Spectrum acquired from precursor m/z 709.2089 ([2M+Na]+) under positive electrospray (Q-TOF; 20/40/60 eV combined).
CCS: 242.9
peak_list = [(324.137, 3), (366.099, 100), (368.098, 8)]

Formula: C15H21NO6S
Fragments: 366.099 C15H21NNaO6S+
